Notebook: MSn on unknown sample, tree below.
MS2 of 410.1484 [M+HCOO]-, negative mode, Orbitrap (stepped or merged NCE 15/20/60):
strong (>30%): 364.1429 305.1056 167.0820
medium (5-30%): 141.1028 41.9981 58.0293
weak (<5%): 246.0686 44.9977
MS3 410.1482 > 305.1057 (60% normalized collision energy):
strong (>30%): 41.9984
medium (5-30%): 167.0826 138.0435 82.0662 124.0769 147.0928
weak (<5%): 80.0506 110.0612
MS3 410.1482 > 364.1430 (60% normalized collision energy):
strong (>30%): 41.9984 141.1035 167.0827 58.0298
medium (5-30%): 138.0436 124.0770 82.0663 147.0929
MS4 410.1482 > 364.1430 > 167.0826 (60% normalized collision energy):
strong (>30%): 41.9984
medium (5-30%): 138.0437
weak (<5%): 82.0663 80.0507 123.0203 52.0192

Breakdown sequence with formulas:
C19H25ClN3O5- -(C3H7NO3)-> C16H18ClN2O2-
C19H25ClN3O5- -(CH2O2)-> C18H23ClN3O3- -(C10H12ClNO)-> C8H11N2O2-
{"formula": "C18H24ClN3O3", "smiles": "CNC(=O)C1(NC(=O)CC(NC(C)=O)c2ccc(Cl)cc2)CCCC1"}
